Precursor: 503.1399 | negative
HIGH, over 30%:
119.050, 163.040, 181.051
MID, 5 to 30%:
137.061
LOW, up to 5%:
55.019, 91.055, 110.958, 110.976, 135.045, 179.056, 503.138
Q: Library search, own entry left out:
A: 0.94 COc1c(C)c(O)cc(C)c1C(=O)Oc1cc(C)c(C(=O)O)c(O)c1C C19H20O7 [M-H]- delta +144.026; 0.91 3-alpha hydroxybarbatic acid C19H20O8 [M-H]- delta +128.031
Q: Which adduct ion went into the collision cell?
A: [M-H]-
Q: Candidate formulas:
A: C21H28O14 (-1.4 ppm), C18H24Cl2F2N10O (-1.6 ppm), C17H25ClN8O8 (-2.4 ppm), C16H32Cl2F2N2O9 (+3.7 ppm), C15H25Cl2F3N10O2 (-3.8 ppm); 235 CHNOPSFCl formulas within 5 ppm
Q: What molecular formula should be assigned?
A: C21H28O14
Q: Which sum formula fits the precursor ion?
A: C21H27O14-
Q: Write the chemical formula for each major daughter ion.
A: 55.019 C3H3O-
Q: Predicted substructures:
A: carboxylic acid; alcohol; benzene ring
Q: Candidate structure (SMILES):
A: C12Oc3cc(c(C)c(C)c3C(=O)O)OC3OC(C(O)C(O)C3O)C(O)C(O)C(O1)C(O)C(O)C2O
Q: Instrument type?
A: Orbitrap ID-X
Q: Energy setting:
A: NCE 20/30/60 merged
